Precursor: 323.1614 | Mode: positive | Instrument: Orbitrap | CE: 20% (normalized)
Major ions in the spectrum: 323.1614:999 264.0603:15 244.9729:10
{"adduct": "[M+H]+", "formula": "C17H18N6O", "precursor_ion": "C17H19N6O+"}
